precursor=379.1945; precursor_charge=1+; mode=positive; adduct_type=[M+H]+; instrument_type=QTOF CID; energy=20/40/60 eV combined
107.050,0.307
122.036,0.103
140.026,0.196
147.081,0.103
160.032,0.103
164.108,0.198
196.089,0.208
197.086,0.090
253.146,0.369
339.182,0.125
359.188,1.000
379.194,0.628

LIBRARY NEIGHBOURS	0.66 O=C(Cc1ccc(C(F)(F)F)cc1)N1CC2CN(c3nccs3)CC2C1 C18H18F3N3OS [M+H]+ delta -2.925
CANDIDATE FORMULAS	C19H24F2N4O2 (+1.3 ppm), C16H25F3N4O3 (-1.7 ppm), C13H26N6O7 (+2.4 ppm); 70 CHNOPSFCl formulas within 10 ppm
FORMULA	C19H24F2N4O2
FRAGMENTS	359.188 C19H24FN4O2+, 339.182 C19H23N4O2+, 160.032 C5H4F2N3O+
SMILES	CC(C)Cn1ncc(NC(=O)N2Cc3ccccc3OC(C)C2)c1C(F)F
